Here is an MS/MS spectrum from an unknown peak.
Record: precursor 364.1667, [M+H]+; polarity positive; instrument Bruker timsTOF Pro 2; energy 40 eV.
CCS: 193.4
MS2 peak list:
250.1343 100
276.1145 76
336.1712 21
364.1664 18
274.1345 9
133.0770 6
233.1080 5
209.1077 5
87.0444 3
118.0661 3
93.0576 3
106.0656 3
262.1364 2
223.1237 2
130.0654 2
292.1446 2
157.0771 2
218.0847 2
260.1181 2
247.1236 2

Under [M+H]+, neutral M equals 364.1667 - 1.0073 = 363.1594 Da.
There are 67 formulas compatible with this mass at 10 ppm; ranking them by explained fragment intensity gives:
C14H21N9OS +1.2 ppm, 100%
C19H26NO4P -1.4 ppm, 100%
C21H21N3O3 +3.1 ppm, 100%
Coverage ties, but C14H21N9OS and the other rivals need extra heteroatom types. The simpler C21H21N3O3 is right (+3.1 ppm; RDBE 13).
Interpreting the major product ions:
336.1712 C20H22N3O2+, loss of carbon monoxide (CO)
276.1145 C17H14N3O+, loss of C4H8O2
274.1345 C18H16N3+, loss of C3H6O3
250.1343 C16H16N3+, loss of C5H6O3
233.1080 C16H13N2+, loss of C5H9NO3
87.0444 C4H7O2+, loss of C17H15N3O
The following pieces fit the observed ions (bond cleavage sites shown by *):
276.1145 *C(=O)Nc1cc(-c2cccc(C)c2)nn1-c1ccccc1
250.1343 *Nc1cc(-c2cccc(C)c2)nn1-c1ccccc1
233.1080 *c1cc(-c2cccc(C)c2)nn1-c1ccccc1
87.0444 *C1COCCO1
The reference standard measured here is N-[3-(3-methylphenyl)-1-phenyl-1H-pyrazol-5-yl]-1,4-dioxane-2-carboxamide, C21H21N3O3, Cc1cccc(-c2cc(NC(=O)C3COCCO3)n(-c3ccccc3)n2)c1.
